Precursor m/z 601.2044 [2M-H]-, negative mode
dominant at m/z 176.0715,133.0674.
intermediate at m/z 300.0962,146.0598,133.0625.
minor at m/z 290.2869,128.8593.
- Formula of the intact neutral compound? C15H15N3O4
- Any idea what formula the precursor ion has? C30H29N6O8-
- Assign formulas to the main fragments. 176.0715 C10H10NO2-; 146.0598 C9H8NO-; 133.0674 C9H9O-
- Connectivity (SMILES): c1ccc2c(c1)CC(C(=O)Nc1ccn(CC(=O)O)n1)CO2
- MS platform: Bruker timsTOF Pro 2
- CE: 60 eV
- CCS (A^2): 283.4
